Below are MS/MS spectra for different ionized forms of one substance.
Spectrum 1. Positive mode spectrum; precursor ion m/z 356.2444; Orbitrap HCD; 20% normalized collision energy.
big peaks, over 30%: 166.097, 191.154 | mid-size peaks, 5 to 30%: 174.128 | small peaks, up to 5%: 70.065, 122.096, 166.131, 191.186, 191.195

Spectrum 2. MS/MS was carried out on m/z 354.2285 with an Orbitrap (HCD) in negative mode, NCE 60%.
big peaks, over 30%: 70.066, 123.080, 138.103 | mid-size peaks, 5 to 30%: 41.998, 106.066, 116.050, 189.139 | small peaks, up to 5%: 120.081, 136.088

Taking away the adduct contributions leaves 355.2371 from 356.2444 as [M+H]+, 355.2358 from 354.2285 as [M-H]-.
Neutral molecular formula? C20H29N5O
Annotate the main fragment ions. from the [M-H]- precursor, 138.103 C7H12N3-, 123.080 C6H9N3-, 116.050 C8H6N-, 106.066 C7H8N-, 70.066 C4H8N-
Q: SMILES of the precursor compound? CCCc1cc(NC(=O)N2Cc3ccccc3N(C)CC2CC)n(C)n1
